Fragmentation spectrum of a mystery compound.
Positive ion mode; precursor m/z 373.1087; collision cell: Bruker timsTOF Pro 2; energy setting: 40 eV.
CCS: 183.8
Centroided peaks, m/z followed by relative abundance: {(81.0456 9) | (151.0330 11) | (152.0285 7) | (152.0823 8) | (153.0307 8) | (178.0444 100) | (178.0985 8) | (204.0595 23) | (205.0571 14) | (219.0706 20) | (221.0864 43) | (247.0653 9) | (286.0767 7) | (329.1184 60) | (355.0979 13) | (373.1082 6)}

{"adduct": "[M+H]+", "neutral_losses": "H2O (water) to 355.0979; CO2 (carbon dioxide) to 329.1184", "formula": "C16H16N6O3S", "groups": "carboxylic acid; amide; aniline nitrogen; piperazine; thiophene; pyrazole; pyrimidine", "smiles": "Cn1nc(C(=O)O)cc1C(=O)N1CCN(c2ncnc3ccsc23)CC1"}
